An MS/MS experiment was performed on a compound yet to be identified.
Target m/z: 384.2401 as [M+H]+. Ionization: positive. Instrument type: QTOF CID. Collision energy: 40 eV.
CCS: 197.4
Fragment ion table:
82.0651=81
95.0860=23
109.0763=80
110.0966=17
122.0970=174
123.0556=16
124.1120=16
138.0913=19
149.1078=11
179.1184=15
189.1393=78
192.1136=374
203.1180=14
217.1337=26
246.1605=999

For [M+H]+ the neutral molecule weighs 384.2401 - 1.0073 = 383.2328.
Mass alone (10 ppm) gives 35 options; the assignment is C21H29N5O2, error +1.8 ppm, RDBE 10.
Observed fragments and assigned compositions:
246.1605 C14H20N3O+, loss of C7H10N2O
192.1136 C10H14N3O+, loss of C11H16N2O
189.1393 C12H17N2+, loss of C9H13N3O2
122.0970 C8H12N+, loss of C13H18N4O2
109.0763 C6H9N2+, loss of C15H21N3O2
Identified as C1CCC(c2noc(CN3CC4CCCC4(c4nc(CC5CC5)no4)C3)n2)C1 (molecular formula C21H29N5O2).
